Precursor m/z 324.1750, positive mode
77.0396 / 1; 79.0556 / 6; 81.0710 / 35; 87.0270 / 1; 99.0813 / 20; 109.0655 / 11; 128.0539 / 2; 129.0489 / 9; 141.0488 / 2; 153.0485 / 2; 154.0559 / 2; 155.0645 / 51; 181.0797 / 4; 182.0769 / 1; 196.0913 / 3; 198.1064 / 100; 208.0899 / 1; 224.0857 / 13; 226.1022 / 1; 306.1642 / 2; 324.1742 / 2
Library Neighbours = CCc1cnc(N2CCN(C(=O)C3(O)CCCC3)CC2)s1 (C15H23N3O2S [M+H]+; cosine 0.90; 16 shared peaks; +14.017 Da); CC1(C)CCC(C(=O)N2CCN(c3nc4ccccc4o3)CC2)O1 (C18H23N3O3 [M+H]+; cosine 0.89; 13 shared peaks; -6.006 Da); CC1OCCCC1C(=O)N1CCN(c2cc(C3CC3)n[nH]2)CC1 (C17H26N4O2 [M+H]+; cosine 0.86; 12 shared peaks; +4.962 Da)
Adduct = [M+H]+
Neutral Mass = 323.1667
Candidate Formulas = C14H30NO3PS (-2.1 ppm), C15H30ClNO2S (-2.6 ppm), C16H25N3O2S (+3.0 ppm), C13H24ClF2N5 (-3.4 ppm); 28 CHNOPSFCl formulas within 10 ppm
Formula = C16H25N3O2S
Fragments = 198.1064 C9H16N3S+, 155.0645 C7H11N2S+, 81.0710 C6H9+
Smiles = Cc1nc(N2CCN(C(=O)C3(O)CCCCC3)CC2)sc1C
Instrument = Bruker timsTOF Pro 2
Collision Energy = 40 eV
